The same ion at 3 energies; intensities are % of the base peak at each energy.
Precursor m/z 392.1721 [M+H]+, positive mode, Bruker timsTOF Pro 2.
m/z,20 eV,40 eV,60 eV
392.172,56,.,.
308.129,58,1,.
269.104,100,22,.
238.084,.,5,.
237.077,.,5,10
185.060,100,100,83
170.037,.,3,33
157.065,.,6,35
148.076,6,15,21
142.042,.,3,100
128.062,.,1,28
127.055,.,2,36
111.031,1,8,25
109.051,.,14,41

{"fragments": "308.129 C19H18NO3+, 269.104 C14H13N4O2+, 185.060 C12H9O2+, 157.065 C11H9O+, 148.076 C9H10NO+, 128.062 C10H8+", "formula": "C21H21N5O3", "smiles": "COc1cccc(C2C(C(=O)Nc3ccccc3OC)=C(C)Nc3ncnn32)c1"}
